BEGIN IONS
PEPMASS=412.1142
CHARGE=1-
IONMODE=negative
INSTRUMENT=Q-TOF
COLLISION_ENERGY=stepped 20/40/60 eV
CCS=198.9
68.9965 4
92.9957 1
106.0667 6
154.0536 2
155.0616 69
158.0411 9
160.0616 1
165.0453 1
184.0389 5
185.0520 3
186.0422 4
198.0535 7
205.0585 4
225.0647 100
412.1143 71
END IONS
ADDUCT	[M-H]-
FORMULA	C19H14F3N7O
FRAGMENTS	225.0647 C11H8F3N2-, 205.0585 C11H7F2N2-, 186.0422 C8H4N5O-, 155.0616 C10H7N2-, 68.9965 CF3-
GROUPS	amide; benzene ring; pyridine; pyrazole; trifluoromethyl
SMILES	Cc1ccccc1-n1ncc(C(=O)Nc2ccc(-n3nccn3)nc2)c1C(F)(F)F
